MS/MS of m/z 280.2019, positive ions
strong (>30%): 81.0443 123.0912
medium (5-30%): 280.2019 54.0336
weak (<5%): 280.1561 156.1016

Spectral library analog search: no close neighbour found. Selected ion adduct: [M+H]+. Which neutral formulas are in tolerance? C15H25N3O2 (-0.2 ppm), C8H25N9S (-2.6 ppm), C10H26ClN7 (+2.9 ppm), C12H26FN3O3 (-4.3 ppm). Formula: C15H25N3O2. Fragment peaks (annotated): 123.0912 C7H11N2+, 81.0443 C4H5N2+, 54.0336 C3H4N+. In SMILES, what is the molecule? CC(C)n1cc(CN2CCCC(CCC(=O)O)C2)cn1. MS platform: Orbitrap ID-X. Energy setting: stepped or merged NCE 20/30/60.
